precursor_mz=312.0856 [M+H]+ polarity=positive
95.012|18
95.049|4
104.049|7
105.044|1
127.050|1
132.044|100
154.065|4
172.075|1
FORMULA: C17H13NO5
FRAGMENTS: 154.065 C11H8N+, 132.044 C8H6NO+, 104.049 C7H6N+, 95.012 C5H3O2+
SMILES: O=C(Nc1ccccc1COC(=O)c1ccco1)c1ccco1
INSTRUMENT: Orbitrap ID-X
COLLISION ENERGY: NCE 60%
